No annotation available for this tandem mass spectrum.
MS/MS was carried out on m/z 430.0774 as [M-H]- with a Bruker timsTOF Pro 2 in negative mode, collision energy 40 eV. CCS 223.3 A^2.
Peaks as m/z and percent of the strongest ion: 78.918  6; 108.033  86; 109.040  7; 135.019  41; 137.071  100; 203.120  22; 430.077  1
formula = C20H22BrN3O3
rdbe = 11
smiles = CCn1cc(NC(=O)C(=O)NC2(c3ccc(Br)cc3)CCCC2)ccc1=O
